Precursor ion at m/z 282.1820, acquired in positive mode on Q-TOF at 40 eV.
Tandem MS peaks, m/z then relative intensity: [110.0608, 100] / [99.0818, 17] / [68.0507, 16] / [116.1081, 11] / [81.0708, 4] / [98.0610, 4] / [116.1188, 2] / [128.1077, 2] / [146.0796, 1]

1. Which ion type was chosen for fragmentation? [M+H]+
2. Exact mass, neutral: 281.1739
3. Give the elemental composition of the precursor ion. C14H24N3O3+
4. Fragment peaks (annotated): 116.1081 C6H14NO+, 110.0608 C6H8NO+, 99.0818 C6H11O+, 98.0610 C5H8NO+, 81.0708 C6H9+, 68.0507 C4H6N+
5. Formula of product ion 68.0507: C4H6N+
6. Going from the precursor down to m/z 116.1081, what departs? C8H10N2O2
7. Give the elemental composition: C14H23N3O3
8. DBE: 5
9. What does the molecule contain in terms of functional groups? urea
10. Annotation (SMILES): Cc1noc(C)c1CN(C)C(=O)NC(C)C1CCCO1
